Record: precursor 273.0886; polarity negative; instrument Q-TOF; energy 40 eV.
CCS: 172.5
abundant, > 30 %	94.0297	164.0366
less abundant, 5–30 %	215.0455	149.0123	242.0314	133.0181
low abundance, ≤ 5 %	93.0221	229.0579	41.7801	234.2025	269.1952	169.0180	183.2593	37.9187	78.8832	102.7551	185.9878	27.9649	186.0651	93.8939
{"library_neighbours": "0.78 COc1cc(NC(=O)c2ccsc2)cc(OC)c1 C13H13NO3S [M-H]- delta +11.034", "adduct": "[M-H]-", "formula": "C14H14N2O4", "smiles": "COc1cc(NC(=O)c2cc[nH]c(=O)c2)cc(OC)c1"}
